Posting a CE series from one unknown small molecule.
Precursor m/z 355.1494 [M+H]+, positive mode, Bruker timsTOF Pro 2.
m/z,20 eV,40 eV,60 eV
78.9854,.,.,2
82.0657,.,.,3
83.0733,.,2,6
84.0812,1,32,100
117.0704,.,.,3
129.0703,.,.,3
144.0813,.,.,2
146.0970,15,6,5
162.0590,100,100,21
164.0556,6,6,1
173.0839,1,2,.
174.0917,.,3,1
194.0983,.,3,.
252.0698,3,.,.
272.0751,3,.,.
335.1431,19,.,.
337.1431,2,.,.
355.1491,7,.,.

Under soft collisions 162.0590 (C6H12NO2S+) leads; under hard collisions 84.0812 (C5H10N+) leads.
{"formula": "C17H23FN2O3S", "smiles": "CS(=O)(=O)N1CCCCC1C(=O)N1CCC(F)(c2ccccc2)C1"}
